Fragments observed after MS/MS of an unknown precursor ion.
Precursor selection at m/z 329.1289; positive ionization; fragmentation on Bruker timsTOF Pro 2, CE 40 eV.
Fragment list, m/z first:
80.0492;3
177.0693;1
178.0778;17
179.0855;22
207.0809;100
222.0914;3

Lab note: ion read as [M+H]+, so M = 329.1289 - 1.0073 = 328.1216 Da.
Elemental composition C21H16N2O2 (+1.4 ppm, RDBE 15), picked from 59 formulas within 10 ppm.
My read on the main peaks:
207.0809 C15H11O+, loss of C6H6N2O
179.0855 C14H11+, loss of C7H6N2O2
178.0778 C14H10+, loss of C7H7N2O2
80.0492 C5H6N+, loss of C16H11NO2
Substructures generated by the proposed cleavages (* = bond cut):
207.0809 *C(c1ccccc1)c1cc2ccccc2o1
80.0492 *c1ccncc1
ID: O=C(NC(c1ccccc1)c1cc2ccccc2o1)c1ccncc1  FORMULA: C21H16N2O2
